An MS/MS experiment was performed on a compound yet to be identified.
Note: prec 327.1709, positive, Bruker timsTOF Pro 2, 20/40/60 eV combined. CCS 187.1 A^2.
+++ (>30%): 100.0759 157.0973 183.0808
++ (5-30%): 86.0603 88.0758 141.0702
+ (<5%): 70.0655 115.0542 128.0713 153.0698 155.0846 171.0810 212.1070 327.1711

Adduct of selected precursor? [M+H]+
Neutral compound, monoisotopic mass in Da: 326.1630
What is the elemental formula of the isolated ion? C19H23N2O3+
Annotate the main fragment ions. 183.0808 C13H11O+, 171.0810 C12H11O+, 157.0973 C7H13N2O2+, 141.0702 C11H9+, 115.0542 C9H7+, 100.0759 C5H10NO+, 88.0758 C4H10NO+, 86.0603 C4H8NO+
Formula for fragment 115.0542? C9H7+
Motif-indicating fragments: 100.0759 = methylene-morpholinium
Deduce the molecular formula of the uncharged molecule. C19H22N2O3
DBE: 10
What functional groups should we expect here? amide, tertiary amine, benzene ring, morpholine, furan
2D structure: O=C(CN1CCc2cc(-c3ccccc3)oc2C1)N1CCOCC1
